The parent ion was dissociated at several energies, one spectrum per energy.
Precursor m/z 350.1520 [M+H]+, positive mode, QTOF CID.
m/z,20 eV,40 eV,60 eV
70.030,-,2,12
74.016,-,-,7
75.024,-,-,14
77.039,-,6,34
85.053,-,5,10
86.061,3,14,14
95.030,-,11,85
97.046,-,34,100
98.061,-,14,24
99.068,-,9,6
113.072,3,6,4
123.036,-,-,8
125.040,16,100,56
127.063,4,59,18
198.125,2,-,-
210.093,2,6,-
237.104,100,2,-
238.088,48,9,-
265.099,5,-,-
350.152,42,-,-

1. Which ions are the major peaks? 238.088 C12H13FNO3+, 127.063 C6H9NO2+, 125.040 C7H6FO+, 98.061 C5H8NO+, 97.046 C6H6F+, 95.030 C6H4F+, 86.061 C4H8NO+, 70.030 C3H4NO+
2. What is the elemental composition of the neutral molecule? C17H20FN3O4
3. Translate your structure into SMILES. c1cccc(F)c1OCC(=O)N1CCOCC1c1nnc(C(C)C)o1
